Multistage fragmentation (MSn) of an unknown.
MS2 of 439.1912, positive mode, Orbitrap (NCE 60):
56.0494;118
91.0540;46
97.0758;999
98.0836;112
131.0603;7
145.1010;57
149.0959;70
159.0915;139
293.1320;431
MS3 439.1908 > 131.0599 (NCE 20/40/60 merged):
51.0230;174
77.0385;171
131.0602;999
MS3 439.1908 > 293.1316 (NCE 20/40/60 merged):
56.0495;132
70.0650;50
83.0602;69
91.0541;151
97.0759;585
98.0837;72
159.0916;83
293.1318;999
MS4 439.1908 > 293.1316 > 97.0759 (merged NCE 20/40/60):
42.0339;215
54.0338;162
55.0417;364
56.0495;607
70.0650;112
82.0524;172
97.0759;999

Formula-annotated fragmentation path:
C22H27N6O2S+ -(C7H6N4)-> C15H21N2O2S+ -(C10H12O2S)-> C5H9N2+
So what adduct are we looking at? [M+H]+
What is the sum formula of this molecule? C22H26N6O2S
2D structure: c1ccccc1-n1nnnc1CN1CCN(S(=O)(=O)c2ccc3c(c2)CCCC3)CC1
